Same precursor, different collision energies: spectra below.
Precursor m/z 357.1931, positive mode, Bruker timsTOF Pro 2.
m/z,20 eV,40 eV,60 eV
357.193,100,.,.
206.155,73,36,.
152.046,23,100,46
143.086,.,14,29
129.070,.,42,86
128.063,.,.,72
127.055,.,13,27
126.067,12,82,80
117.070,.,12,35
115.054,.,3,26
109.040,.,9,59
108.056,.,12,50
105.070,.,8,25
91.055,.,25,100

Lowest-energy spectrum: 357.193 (C19H25N4O3+) on top. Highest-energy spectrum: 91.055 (C7H7+) on top.
Precursor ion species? [M+H]+
Elemental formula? C19H24N4O3
Proposed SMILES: COc1nccc(NC(=O)N2CCCC(CO)(Cc3ccccc3)C2)n1
